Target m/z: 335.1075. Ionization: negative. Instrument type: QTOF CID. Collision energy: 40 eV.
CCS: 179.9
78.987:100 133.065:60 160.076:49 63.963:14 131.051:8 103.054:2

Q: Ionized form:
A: [M-H]-
Q: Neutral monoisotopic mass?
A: 336.1144
Q: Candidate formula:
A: C16H20N2O4S
Q: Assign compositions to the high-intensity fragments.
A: 160.076 C10H10NO-; 133.065 C9H9O-; 78.987 CH3O2S-
Q: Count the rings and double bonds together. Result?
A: 8
Q: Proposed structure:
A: Cc1c(CNC(=O)N2CCC(S(C)(=O)=O)C2)oc2ccccc12
